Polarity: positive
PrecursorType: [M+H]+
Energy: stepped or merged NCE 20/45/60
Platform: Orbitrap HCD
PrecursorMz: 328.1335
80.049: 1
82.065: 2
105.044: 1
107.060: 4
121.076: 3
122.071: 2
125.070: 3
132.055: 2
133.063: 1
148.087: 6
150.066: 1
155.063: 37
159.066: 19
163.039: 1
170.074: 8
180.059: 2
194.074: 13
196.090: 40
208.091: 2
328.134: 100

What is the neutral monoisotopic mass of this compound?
327.1266
Formula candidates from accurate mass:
C15H17N7S (-1.2 ppm), C14H18F5NO2 (+1.4 ppm), C12H15F2N7O2 (+2.1 ppm), C14H21N3O4S (+2.9 ppm), C9H19ClF5N5 (+4.0 ppm); 27 CHNOPSFCl formulas within 5 ppm
Neutral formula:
C15H17N7S
Identify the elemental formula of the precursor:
C15H18N7S+
Determine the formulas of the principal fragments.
196.090 C9H14N3S+; 194.074 C9H12N3S+; 170.074 C7H12N3S+; 159.066 C8H7N4+; 148.087 C8H10N3+
DBE:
11
What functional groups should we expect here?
nitrile, thioether, pyrimidine
Write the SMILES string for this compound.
CSc1nc(C)cc(N(C)C2CN(c3nccnc3C#N)C2)n1
